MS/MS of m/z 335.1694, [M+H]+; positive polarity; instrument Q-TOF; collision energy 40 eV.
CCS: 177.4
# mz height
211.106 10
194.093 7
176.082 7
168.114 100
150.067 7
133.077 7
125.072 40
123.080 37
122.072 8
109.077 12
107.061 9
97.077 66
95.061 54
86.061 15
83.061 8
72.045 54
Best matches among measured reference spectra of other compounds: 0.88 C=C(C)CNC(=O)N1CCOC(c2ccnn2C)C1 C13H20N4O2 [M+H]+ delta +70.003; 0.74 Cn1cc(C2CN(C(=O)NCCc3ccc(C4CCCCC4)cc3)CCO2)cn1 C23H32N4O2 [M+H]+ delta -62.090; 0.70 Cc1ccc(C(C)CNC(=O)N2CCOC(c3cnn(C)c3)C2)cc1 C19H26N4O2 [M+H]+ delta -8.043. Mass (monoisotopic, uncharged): 334.1617. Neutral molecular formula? C14H21F3N4O2. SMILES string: CC(C)C(NC(=O)N1CCOC(c2ccnn2C)C1)C(F)(F)F.
